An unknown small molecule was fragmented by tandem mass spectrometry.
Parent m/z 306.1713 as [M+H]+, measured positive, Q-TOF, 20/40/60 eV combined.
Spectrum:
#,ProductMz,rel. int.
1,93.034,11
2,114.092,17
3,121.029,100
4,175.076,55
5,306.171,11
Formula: C17H23NO4
Which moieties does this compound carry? amide, alcohol, methoxy, benzene ring, pyrrolidine
Proposed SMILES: COC1CC(CO)N(C(=O)c2ccc(OCC3CC3)cc2)C1
